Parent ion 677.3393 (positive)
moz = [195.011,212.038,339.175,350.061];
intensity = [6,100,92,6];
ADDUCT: [2M+H]+
FORMULA: C17H26N2O3S
PRECURSOR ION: C34H53N4O6S2+
FRAGMENTS: 212.038 C9H10NO3S+, 195.011 C9H7O3S+
SMILES: O=S(N)(=O)c1cc(C(=O)N(CCC(C)C)C2CC2)c(C)cc1C
INSTRUMENT: Bruker timsTOF Pro 2
COLLISION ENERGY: stepped 20/40/60 eV
CCS: 246.0
